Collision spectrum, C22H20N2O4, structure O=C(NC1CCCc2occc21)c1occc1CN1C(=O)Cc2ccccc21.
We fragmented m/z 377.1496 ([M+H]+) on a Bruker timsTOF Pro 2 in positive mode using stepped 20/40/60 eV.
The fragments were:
strong (>30%): 121.065 257.093
medium (5-30%): 91.055 93.070 103.055 124.040 212.071 240.066
CCS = 190.8
